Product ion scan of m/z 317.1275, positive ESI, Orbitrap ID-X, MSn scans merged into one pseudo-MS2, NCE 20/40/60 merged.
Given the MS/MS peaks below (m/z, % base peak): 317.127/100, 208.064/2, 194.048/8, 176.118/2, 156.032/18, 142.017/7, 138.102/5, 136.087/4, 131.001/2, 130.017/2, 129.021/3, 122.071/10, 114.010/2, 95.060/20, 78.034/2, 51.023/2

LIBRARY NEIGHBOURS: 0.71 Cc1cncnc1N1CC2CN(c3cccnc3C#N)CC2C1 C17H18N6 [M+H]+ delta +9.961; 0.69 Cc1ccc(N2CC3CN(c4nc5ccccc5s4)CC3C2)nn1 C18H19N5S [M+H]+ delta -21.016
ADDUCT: [M+H]+
CANDIDATE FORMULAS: C15H17ClN6 (-0.3 ppm), C10H22FN2O6P (+0.9 ppm), C13H21N2O5P (+4.5 ppm); 27 CHNOPSFCl formulas within 5 ppm
FORMULA: C15H17ClN6
FRAGMENTS: 156.032 C6H7ClN3+; 122.071 C6H8N3+; 95.060 C5H7N2+
SMILES: Cc1ccc(N2CC3CN(c4ncc(Cl)cn4)CC3C2)nn1
